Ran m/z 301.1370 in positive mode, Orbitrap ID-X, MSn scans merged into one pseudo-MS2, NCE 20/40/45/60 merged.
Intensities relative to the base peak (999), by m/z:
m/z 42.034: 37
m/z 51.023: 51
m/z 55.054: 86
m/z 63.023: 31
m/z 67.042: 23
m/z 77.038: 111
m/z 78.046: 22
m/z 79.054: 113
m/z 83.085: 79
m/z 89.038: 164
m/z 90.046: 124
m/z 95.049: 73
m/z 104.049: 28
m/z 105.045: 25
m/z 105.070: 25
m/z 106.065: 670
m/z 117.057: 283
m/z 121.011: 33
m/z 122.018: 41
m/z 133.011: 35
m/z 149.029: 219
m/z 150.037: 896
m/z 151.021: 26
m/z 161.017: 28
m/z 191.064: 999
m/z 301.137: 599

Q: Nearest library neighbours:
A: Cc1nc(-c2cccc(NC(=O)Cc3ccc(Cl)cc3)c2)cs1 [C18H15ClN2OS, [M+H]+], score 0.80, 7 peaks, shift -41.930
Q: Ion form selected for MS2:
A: [M+H]+
Q: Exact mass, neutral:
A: 300.1296
Q: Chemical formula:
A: C17H20N2OS
Q: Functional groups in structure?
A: amide; benzene ring; thiazole
Q: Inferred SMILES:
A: Cc1nc(-c2cccc(NC(=O)C3CCCCC3)c2)cs1
